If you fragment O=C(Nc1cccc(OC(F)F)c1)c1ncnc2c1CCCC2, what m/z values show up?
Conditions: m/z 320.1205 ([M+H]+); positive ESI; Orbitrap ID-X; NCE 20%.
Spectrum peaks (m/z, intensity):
mz 133.075 abund 0.25, mz 161.070 abund 0.04
mz 179.081 abund 0.07, mz 225.102 abund 0.05
mz 300.114 abund 0.03, mz 302.110 abund 0.16
mz 320.120 abund 1.00
